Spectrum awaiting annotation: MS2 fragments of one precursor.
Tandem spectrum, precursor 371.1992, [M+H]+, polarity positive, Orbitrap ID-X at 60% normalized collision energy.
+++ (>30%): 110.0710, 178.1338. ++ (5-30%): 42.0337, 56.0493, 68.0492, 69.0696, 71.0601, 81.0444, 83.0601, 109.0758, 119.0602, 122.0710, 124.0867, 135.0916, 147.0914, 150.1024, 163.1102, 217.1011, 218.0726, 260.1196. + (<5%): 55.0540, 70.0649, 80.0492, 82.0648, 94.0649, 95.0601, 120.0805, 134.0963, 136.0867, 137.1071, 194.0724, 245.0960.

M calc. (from [M+H]+): 371.1992 - 1.0073 = 370.1919 Da
formula_candidates=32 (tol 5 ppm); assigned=C19H23FN6O; error=+0.5 ppm; rdbe=11
Can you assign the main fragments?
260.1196 C14H15FN3O+, loss of C5H9N3
178.1338 C10H16N3+, loss of C9H8FN3O
150.1024 C8H12N3+, loss of C11H12FN3O
124.0867 C6H10N3+, loss of C13H14FN3O
122.0710 C6H8N3+, loss of C13H16FN3O
110.0710 C5H8N3+, loss of C14H16FN3O
109.0758 C6H9N2+, loss of C13H15FN4O
83.0601 C4H7N2+, loss of C15H17FN4O
68.0492 C4H6N+, loss of C15H18FN5O
Structural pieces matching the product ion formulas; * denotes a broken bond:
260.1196 *CCCC(C*)Nc1ncnc2c(F)c(OC)ccc12
178.1338 *C1CCCN(c2cc(C)nn2C)C1
110.0710 *N(*)c1cc(C)nn1C
Confirmed: COc1ccc2c(NC3CCCN(c4cc(C)nn4C)C3)ncnc2c1F (C19H23FN6O).
